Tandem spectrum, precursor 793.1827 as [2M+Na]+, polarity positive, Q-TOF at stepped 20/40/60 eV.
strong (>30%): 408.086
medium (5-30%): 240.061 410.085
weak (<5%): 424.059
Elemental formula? C18H18F3NO3S
Structure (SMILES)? O=S1(=O)C(c2ccccc2)CCN1Cc1cccc(OCC(F)(F)F)c1
Known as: 5-phenyl-2-{[3-(2,2,2-trifluoroethoxy)phenyl]methyl}-1lambda6,2-thiazolidine-1,1-dione
